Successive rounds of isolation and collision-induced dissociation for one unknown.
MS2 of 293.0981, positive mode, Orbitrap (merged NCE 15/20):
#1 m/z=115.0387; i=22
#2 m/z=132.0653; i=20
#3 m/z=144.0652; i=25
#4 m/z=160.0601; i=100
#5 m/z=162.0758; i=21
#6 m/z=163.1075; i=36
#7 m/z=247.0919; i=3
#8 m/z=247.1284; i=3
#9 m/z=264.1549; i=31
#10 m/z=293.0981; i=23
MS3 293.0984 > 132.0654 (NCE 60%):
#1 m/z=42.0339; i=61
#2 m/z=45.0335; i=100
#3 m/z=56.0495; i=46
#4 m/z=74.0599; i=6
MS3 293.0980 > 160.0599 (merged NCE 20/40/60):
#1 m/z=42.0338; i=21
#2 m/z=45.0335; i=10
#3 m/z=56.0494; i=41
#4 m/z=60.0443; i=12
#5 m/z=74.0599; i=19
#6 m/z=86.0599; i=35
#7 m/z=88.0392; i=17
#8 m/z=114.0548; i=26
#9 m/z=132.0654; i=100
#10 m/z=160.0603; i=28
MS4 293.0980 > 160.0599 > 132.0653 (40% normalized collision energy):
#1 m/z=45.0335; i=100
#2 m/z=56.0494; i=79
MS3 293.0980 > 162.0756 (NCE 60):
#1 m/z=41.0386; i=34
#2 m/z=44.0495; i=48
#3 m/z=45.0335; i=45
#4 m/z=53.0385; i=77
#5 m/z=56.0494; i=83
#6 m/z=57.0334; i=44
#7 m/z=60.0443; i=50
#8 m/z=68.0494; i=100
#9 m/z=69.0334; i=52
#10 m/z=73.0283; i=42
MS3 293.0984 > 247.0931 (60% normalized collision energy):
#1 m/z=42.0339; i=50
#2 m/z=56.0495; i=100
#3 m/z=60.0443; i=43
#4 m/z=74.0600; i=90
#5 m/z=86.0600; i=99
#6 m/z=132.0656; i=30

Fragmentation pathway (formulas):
C10H17N2O8+ -(C5H7NO5)-> C5H10NO3+
C10H17N2O8+ -(C4H7NO4)-> C6H10NO4+ -(CO)-> C5H10NO3+
C10H17N2O8+ -(C4H5NO4)-> C6H12NO4+
C10H17N2O8+ -(CH2O2)-> C9H15N2O6+
- Adduct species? [M+H]+
- So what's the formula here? C10H16N2O8
- Structure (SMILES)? O=C(O)CN(CCN(CC(=O)O)CC(=O)O)CC(=O)O
- Name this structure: EDTA
